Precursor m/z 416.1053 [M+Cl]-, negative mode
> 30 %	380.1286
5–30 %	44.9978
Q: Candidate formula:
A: C17H23N3O5S
Q: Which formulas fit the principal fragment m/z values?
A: 380.1286 C17H22N3O5S-
Q: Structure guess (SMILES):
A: COCc1ccccc1S(=O)(=O)N1CCC(C2(C)NC(=O)NC2=O)CC1
Q: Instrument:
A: Orbitrap ID-X
Q: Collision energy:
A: 15% (normalized)
